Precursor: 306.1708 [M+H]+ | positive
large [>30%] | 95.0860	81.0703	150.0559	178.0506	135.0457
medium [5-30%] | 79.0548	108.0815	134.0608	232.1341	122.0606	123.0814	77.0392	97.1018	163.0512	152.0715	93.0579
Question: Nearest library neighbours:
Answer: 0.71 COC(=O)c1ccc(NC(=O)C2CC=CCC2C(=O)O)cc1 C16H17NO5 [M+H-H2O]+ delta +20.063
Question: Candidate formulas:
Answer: C17H23NO4 (+2.7 ppm), C15H25F2NOS (+3.4 ppm), C15H20FN5O (-5.5 ppm), C12H23F4NO3 (+6.9 ppm), C18H24FNS (+7.1 ppm); 18 CHNOPSFCl formulas within 10 ppm
Question: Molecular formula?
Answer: C17H23NO4
Question: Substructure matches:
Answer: carboxylic acid; amide; methoxy; benzene ring
Question: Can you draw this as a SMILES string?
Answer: COC1CCCC(CC(=O)Nc2ccc(C(=O)O)c(C)c2)C1
Question: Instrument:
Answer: Bruker timsTOF Pro 2
Question: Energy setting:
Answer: 40 eV
Question: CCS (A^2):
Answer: 179.4
